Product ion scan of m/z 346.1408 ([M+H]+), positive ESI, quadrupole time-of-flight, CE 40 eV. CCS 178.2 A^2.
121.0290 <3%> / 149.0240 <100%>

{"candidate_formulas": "C17H19N3O5 (+3.1 ppm), C20H24ClNS (+5.0 ppm), C11H28N3O3PS2 (+7.4 ppm), C13H21FN5O3P (-8.9 ppm); 61 CHNOPSFCl formulas within 10 ppm", "formula": "C17H19N3O5", "groups": "amide; benzene ring; morpholine", "smiles": "CC(C)c1nnc(C2COCCN2C(=O)c2cccc3c2OCO3)o1"}
